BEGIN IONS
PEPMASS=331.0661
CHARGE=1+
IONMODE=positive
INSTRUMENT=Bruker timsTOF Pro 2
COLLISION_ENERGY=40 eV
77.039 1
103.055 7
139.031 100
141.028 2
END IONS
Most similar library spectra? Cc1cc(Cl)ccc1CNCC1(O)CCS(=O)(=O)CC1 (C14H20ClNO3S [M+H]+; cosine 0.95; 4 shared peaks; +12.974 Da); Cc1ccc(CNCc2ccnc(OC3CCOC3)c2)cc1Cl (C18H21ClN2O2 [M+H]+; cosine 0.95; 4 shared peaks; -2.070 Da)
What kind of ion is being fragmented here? [M+H]+
What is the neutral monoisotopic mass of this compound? 330.0583
Assigned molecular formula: C14H13ClF2N2O3
Note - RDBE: 8
Q: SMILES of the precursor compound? Cc1cccc(CC(=O)Nc2c(OC(F)F)noc2C)c1Cl
